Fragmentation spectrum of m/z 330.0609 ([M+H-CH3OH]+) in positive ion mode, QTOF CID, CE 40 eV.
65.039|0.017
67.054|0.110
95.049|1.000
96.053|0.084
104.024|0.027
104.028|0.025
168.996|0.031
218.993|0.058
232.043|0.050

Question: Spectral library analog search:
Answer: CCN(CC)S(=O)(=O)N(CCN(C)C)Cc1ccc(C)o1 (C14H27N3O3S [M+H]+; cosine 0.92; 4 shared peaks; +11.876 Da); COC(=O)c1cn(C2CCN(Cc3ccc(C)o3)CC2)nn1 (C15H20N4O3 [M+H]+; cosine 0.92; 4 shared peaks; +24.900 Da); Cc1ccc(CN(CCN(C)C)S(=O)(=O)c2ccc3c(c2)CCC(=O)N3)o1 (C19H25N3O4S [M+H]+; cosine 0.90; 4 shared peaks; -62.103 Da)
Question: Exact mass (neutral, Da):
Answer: 361.0796
Question: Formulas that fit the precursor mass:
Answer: C9H17ClFN5O7 (-0.6 ppm), C15H17F2NO5S (+0.8 ppm), C12H16ClF4N3O3 (-5.0 ppm), C14H15N7OS2 (+5.2 ppm); 113 CHNOPSFCl formulas within 10 ppm
Question: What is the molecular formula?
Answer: C15H17F2NO5S
Question: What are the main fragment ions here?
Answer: 232.043 C12H10NO2S+, 218.993 C8H5F2O3S+, 95.049 C6H7O+, 67.054 C5H7+
Question: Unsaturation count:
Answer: 7
Question: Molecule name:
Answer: methyl 2-(4-difluoromethanesulfonylbenzamido)cyclopentane-1-carboxylate
Question: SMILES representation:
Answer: COC(=O)C1CCCC1NC(=O)c1ccc(S(=O)(=O)C(F)F)cc1
